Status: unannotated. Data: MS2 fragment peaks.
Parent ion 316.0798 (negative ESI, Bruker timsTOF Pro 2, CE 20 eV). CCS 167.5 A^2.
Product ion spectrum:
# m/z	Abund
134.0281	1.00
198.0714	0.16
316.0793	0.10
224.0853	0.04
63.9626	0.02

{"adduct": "[M-H]-", "formula": "C12H19N3O3S2", "smiles": "CCC(C)(NC(=O)N1CCS(=O)(=O)CC1)c1nccs1"}
